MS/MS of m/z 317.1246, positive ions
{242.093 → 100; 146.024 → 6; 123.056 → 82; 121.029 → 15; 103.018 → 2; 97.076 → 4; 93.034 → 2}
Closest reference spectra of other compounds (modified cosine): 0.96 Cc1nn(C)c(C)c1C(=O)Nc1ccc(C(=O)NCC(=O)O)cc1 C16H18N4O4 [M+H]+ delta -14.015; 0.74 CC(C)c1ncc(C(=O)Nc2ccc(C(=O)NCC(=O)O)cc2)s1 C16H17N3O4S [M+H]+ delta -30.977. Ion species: [M+H]+. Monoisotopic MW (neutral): 316.1172. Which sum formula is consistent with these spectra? C15H16N4O4. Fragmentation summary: 242.093 C13H12N3O2+, 146.024 C8H4NO2+, 123.056 C6H7N2O+, 97.076 C5H9N2+. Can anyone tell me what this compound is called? 2-{[4-(1,3-dimethyl-1H-pyrazole-5-amido)phenyl]formamido}acetic acid. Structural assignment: c1(C)cc(C(=O)Nc2ccc(C(=O)NCC(=O)O)cc2)n(C)n1. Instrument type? Bruker timsTOF Pro 2. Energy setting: stepped 20/40/60 eV. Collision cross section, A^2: 187.2.
